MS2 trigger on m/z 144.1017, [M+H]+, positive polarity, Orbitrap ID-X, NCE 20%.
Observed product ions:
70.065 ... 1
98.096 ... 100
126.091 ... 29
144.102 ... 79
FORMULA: C7H13NO2
FRAGMENTS: 126.091 C7H12NO+, 98.096 C6H12N+
GROUPS: carboxylic acid, secondary amine, piperidine
SMILES: CC1(C(=O)O)CCCNC1
NAME: 3-Methylpiperidine-3-carboxylic acid
